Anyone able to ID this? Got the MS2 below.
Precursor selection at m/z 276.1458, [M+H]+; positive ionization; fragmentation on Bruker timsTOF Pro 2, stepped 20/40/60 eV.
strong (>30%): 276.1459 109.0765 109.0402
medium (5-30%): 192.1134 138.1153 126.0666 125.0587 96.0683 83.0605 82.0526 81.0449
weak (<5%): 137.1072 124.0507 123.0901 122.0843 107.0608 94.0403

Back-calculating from [M+H]+, 276.1458 - 1.0073 yields a neutral mass of 275.1385 Da.
Of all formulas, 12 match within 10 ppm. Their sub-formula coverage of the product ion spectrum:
C13H17N5O2 +1.1 ppm, 99%
C10H18FN5O3 -3.1 ppm, 90%
C8H18ClN9 +4.2 ppm, 99%
C11H22N3O3P -4.9 ppm, 90%
Fragment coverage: C13H17N5O2 equals C8H18ClN9. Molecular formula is C13H17N5O2 (+1.1 ppm, RDBE 8).
So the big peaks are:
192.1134 C10H14N3O+, loss of C3H4N2O
126.0666 C5H8N3O+, loss of C8H10N2O
122.0843 C7H10N2+, loss of C6H8N3O2
109.0765 C6H9N2+, loss of C7H9N3O2
109.0402 C5H5N2O+, loss of C8H13N3O
96.0683 C5H8N2+, loss of C8H10N3O2
83.0605 C4H7N2+, loss of C9H11N3O2
82.0526 C4H6N2+, loss of C9H12N3O2
81.0449 C4H5N2+, loss of C9H13N3O2
The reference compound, Cn1cncc1C(=O)NC1CCCC1Oc1cn[nH]c1, has the formula C13H17N5O2.
